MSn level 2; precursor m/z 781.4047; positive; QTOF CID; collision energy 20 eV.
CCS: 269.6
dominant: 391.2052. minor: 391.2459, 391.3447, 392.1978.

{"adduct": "[2M+H]+", "neutral_mass": "390.1977", "formula": "C21H30N2O3S"}
